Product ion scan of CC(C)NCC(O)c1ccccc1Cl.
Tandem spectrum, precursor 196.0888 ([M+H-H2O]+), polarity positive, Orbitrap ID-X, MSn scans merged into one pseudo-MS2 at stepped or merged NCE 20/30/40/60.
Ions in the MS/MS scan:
[65.0385|0.12(C5H5+) 86.0031|0.32 89.0384|0.09(C7H5+) 90.0463|0.07(C7H6+) 91.0541|0.36(C7H7+) 104.0494|0.07(C7H6N+) 117.0571|0.16(C8H7N+) 118.0649|0.75(C8H8N+) 119.0728|0.62(C8H9N+) 154.0416|1.00(C8H9ClN+) 196.0884|0.39(C11H15ClN+)]
